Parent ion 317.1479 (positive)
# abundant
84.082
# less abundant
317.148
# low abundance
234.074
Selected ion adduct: [M+H]+
Formulas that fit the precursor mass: C15H19F3N2O2 (+2.4 ppm), C12H21ClN6O2 (-2.6 ppm), C20H22ClF (+3.8 ppm), C12H20N4O6 (+7.4 ppm); 42 CHNOPSFCl formulas within 10 ppm
So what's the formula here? C15H19F3N2O2
What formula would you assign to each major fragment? 84.082 C5H10N+
Substructures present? amide; secondary amine; benzene ring; piperidine; trifluoromethyl
Tentative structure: Cc1c(NC(=O)C2CCCCN2)cccc1OCC(F)(F)F
Instrument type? Bruker timsTOF Pro 2
Which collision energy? stepped 20/40/60 eV
Collision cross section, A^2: 171.5
